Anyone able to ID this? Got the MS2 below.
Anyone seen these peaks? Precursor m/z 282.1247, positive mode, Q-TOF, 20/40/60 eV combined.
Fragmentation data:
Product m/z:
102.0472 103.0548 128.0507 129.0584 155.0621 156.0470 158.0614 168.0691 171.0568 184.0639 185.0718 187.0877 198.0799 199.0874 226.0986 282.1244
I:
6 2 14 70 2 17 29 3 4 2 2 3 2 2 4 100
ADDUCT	[M+H]+
FORMULA	C16H15N3O2
SMILES	Cc1cc(CN(C)C(=O)c2cccc3ncccc23)no1
